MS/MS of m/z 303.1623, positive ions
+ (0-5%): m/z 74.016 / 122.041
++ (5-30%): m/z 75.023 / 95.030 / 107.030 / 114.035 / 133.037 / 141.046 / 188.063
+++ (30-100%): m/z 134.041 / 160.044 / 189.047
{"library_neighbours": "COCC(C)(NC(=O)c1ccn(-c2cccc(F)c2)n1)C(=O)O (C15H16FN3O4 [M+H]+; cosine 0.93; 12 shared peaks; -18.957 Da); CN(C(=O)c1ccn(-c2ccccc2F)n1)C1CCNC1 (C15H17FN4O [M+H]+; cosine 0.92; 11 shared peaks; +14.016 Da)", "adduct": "[M+H]+", "candidate_formulas": "C16H19FN4O (+2.4 ppm), C16H27FS2 (+4.0 ppm), C12H25ClF2N2O2 (-7.4 ppm); 23 CHNOPSFCl formulas within 10 ppm", "formula": "C16H19FN4O", "precursor_ion": "C16H20FN4O+", "smiles": "CC1CN(C(=O)c2ccn(-c3ccccc3F)n2)CC(C)N1", "name": "1-[1-(2-fluorophenyl)-1H-pyrazole-3-carbonyl]-3,5-dimethylpiperazine", "instrument": "Bruker timsTOF Pro 2", "collision_energy": "60 eV", "ccs": "172.3"}
